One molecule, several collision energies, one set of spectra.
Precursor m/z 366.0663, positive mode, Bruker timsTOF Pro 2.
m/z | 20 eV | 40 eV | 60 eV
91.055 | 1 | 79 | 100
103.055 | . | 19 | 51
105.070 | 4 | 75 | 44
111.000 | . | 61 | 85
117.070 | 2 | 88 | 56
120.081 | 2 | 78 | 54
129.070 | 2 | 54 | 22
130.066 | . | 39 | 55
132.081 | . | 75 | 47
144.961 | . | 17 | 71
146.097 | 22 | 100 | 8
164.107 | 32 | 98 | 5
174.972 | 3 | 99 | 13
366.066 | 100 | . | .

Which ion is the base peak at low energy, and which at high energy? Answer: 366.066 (C18H18Cl2NO3+) and 91.055 (C7H7+), respectively.
{"adduct": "[M+H]+", "fragments": "174.972 C7H5Cl2O+, 164.107 C10H14NO+, 146.097 C10H12N+, 144.961 C6H3Cl2+, 132.081 C9H10N+, 130.066 C9H8N+, 129.070 C10H9+, 120.081 C8H10N+", "formula": "C18H17Cl2NO3", "smiles": "O=C(COc1cc(Cl)ccc1Cl)N1CCOC(c2ccccc2)C1"}
